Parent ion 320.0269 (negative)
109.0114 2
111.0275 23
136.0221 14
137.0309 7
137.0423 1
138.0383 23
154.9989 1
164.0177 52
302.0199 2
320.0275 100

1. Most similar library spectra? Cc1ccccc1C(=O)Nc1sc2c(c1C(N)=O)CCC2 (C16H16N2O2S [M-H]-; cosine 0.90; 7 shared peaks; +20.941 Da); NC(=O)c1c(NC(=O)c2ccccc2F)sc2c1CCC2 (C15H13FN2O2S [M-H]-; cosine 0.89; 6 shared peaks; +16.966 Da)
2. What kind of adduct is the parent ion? [M-H]-
3. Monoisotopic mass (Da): 321.0339
4. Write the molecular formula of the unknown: C14H12ClN3O2S
5. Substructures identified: amide, pyridine, thiophene, aryl chloride
6. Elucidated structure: NC(=O)c1c(NC(=O)c2cc(Cl)ccn2)sc2c1CCC2
7. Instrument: Bruker timsTOF Pro 2
8. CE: 20/40/60 eV combined
9. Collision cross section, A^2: 173.3
